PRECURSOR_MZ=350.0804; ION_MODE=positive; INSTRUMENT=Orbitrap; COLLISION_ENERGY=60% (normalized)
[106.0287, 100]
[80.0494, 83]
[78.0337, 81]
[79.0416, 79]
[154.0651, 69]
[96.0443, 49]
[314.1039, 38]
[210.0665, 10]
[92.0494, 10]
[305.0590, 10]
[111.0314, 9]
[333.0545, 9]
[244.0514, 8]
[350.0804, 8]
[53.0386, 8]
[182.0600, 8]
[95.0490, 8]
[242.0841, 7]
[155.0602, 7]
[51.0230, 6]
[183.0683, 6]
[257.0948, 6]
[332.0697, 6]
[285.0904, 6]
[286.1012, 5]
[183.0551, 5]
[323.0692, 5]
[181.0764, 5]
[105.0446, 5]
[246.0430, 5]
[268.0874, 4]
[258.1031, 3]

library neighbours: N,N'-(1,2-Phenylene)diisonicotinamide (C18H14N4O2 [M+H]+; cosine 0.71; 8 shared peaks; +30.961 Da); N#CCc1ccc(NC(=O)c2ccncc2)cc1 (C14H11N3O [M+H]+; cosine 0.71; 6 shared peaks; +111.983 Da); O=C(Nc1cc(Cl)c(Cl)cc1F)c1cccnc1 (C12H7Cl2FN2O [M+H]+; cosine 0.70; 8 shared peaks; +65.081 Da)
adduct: [M+H]+
candidate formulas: C18H12ClN5O (+0.2 ppm), C21H13F2NS (-1.6 ppm), C12H13F2N3O7 (+2.8 ppm); 53 CHNOPSFCl formulas within 5 ppm
formula: C18H12ClN5O
fragments: 333.0545 C18H10ClN4O+; 332.0697 C18H11ClN5+; 314.1039 C18H12N5O+; 106.0287 C6H4NO+; 105.0446 C6H5N2+; 80.0494 C5H6N+; 79.0416 C5H5N+; 78.0337 C5H4N+
name: N-(6-chloro-2-phenyl-2H-benzotriazol-5-yl)pyridine-3-carboxamide
smiles: O=C(Nc1cc2nn(-c3ccccc3)nc2cc1Cl)c1cccnc1
